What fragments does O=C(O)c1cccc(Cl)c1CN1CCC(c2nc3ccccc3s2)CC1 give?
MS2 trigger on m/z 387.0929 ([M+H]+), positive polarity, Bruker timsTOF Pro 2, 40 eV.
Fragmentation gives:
136.0219:0.10 | 169.0054:1.00 | 174.0375:0.06 | 175.0456:0.06 | 176.0532:0.09 | 180.0215:0.58 | 202.0688:0.63 | 217.0800:0.07 | 218.0810:0.08 | 219.0954:0.13 | 234.0683:0.09 | 250.0634:0.20 | 263.0709:0.18 | 369.0828:0.13 | 385.0779:0.07 | 387.0938:0.23
